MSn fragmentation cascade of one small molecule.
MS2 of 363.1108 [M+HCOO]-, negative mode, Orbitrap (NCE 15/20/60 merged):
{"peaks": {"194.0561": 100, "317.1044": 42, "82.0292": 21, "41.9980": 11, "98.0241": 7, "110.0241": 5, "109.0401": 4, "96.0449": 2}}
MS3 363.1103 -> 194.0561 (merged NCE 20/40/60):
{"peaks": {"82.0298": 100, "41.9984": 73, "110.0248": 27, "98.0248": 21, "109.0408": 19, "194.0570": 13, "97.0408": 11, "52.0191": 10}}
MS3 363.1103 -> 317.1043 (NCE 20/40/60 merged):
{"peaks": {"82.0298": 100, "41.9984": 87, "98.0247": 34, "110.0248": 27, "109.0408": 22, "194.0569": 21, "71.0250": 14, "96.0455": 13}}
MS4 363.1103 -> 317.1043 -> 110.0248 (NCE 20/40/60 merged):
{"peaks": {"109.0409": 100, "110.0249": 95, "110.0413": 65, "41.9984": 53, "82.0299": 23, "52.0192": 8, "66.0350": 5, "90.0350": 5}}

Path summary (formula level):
C16H16FN4O5- -(C8H8FNO2)-> C8H8N3O3-
C16H16FN4O5- -(CH2O2)-> C15H14FN4O3- -(C10H10FN3O)-> C5H4NO2-
{"formula": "C15H15FN4O3", "smiles": "Cc1noc(CNC(=O)C2CC(=O)N(c3ccc(F)cc3)C2)n1"}
